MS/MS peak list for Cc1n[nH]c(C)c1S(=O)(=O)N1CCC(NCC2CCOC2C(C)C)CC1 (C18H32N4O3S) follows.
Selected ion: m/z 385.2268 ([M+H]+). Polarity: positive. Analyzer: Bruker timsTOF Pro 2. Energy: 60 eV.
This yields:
(159.023 999), (84.081 119) [C5H10N+], (111.056 85), (161.019 66), (95.061 47) [C5H7N2+], (82.066 31) [C5H8N+], (67.055 27) [C5H7+]
